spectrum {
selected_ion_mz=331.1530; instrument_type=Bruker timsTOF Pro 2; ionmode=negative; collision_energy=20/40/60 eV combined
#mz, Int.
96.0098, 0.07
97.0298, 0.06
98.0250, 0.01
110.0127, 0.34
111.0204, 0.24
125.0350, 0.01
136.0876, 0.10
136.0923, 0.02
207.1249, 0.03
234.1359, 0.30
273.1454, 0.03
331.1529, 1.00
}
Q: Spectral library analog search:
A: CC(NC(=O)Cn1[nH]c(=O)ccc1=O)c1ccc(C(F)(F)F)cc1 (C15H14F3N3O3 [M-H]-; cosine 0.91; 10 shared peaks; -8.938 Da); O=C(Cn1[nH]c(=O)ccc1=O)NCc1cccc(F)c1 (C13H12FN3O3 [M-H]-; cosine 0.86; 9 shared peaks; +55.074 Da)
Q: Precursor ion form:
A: [M-H]-
Q: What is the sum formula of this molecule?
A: C15H20N6O3
Q: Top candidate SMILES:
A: CC(NC(=O)Cn1[nH]c(=O)ccc1=O)c1nnc2n1CCCCC2
